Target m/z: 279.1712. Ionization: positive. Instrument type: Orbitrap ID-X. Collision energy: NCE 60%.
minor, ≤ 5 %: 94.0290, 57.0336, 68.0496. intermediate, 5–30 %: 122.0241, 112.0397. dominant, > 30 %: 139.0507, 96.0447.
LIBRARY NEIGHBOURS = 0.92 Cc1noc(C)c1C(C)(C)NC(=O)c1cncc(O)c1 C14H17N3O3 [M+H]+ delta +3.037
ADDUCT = [M+H]+
NEUTRAL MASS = 278.1630
CANDIDATE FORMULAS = C13H27O4P (-2.8 ppm), C15H22N2O3 (+3.2 ppm), C13H24F2N2S (+3.9 ppm); 6 CHNOPSFCl formulas within 5 ppm
FORMULA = C15H22N2O3
FRAGMENTS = 139.0507 C6H7N2O2+; 122.0241 C6H4NO2+; 96.0447 C5H6NO+
SMILES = CC(C)Oc1cncc(C(=O)NC2(C)CCCOC2)c1
